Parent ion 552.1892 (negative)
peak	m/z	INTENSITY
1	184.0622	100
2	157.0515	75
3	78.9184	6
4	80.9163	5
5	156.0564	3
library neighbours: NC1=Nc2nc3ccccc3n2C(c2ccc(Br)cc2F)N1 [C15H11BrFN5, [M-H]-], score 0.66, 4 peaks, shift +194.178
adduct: [M-H]-
formula: C26H23F4N9O
rdbe: 18
class: Organoheterocyclic compounds > Pyridines and derivatives > Pyridinecarboxylic acids and derivatives
smiles: N#CCC1(n2cc(-c3ncnc4[nH]ccc34)cn2)CN(C2CCN(C(=O)c3ccnc(C(F)(F)F)c3F)CC2)C1
name: Itacitinib
instrument: Orbitrap ID-X
collision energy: NCE 60
